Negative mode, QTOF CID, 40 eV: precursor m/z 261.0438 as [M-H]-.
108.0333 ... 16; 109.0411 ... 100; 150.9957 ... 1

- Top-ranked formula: C13H11ClN2O2
- Formula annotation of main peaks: 109.0411 C5H5N2O-; 108.0333 C5H4N2O-
- Elucidated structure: O=C(Cc1cccc(Cl)c1)Nc1c[nH]ccc1=O
